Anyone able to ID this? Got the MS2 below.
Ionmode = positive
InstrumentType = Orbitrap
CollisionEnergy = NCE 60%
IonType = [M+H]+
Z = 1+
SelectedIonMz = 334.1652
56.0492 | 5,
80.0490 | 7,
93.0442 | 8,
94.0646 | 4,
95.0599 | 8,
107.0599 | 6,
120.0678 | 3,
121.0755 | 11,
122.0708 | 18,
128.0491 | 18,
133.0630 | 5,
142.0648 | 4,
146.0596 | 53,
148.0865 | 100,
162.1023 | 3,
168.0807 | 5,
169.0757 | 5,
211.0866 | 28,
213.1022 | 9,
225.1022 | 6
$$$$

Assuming [M+H]+, what neutral mass results? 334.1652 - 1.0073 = 333.1579 Da.
Entry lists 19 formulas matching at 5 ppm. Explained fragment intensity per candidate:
C14H19F4N5 +0.8 ppm, 58%
C11H23N7O3S -1.2 ppm, 60%
C19H19N5O -3.1 ppm, 84%
C11H21ClFN9 -4.0 ppm, 72%
C12H24N5O4P +4.0 ppm, 74%
On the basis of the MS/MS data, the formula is C19H19N5O (-3.1 ppm; 13 rings and double bonds).
Subformula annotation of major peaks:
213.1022 C13H13N2O+, loss of C6H7N3
211.0866 C13H11N2O+, loss of C6H9N3
148.0865 C8H10N3+, loss of C11H10N2O
128.0491 C9H6N+, loss of C10H14N4O
122.0708 C6H8N3+, loss of C13H12N2O
121.0755 C7H9N2+, loss of C12H11N3O
93.0442 C5H5N2+, loss of C14H15N3O
Fragments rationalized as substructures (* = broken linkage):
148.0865 *C1CN(c2ccc(C)nn2)C1
128.0491 *c1nccc2ccccc12
93.0442 *c1ccc(C)nn1
With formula C19H19N5O, the structure that explains the spectrum is Cc1ccc(N2CC(N(C)C(=O)c3nccc4ccccc34)C2)nn1.
